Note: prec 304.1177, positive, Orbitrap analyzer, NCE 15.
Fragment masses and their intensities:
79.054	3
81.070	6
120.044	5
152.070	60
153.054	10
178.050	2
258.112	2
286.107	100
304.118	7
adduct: [M+H]+
formula: C16H17NO5
smiles: COC(=O)c1ccc(NC(=O)C2CC=CCC2C(=O)O)cc1
